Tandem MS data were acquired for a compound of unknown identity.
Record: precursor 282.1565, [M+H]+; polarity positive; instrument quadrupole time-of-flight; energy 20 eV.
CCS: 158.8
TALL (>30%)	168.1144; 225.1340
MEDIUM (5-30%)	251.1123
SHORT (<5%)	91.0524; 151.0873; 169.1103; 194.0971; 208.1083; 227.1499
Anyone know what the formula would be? C12H19N5O3
Substructures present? amide; urea; piperidine
Annotated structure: CNC(=O)NCC(=O)N1CCCC(c2nc(C)no2)C1
